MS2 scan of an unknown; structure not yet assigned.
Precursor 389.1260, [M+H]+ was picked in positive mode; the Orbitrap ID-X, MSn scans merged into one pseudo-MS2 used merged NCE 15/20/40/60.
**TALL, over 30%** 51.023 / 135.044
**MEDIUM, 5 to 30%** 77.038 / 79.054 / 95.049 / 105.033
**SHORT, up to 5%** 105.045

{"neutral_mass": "388.1190", "diagnostic_ions": "135.044 = methylenedioxybenzyl or methoxybenzoyl; 77.038 = phenyl", "formula": "C20H21ClN2O4", "class": "Organoheterocyclic compounds > Benzodioxoles", "smiles": "O=C(COc1ccc(Cl)cc1)N1CCN(Cc2ccc3c(c2)OCO3)CC1", "name": "fipexide"}
